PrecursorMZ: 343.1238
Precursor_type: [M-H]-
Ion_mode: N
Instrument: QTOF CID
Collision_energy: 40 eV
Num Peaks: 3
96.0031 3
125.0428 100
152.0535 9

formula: C17H20N4O2S
precursor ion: C17H19N4O2S-
fragments: 152.0535 C8H10NS-
smiles: CN(C)C(=O)c1ccnc(NC(=O)c2scnc2C2CCCC2)c1
